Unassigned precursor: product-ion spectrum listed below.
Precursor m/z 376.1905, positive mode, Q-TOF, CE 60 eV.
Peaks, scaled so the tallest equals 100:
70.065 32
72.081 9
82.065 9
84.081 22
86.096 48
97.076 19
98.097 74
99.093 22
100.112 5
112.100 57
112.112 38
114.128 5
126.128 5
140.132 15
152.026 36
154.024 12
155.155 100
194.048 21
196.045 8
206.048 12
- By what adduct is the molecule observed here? [M+H]+
- Give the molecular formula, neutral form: C19H26ClN5O
- Unsaturation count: 9
- What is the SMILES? CC(C)CN1CCN(Cc2nnc(-c3ccc(Cl)cc3)n2C)C(C)C1=O
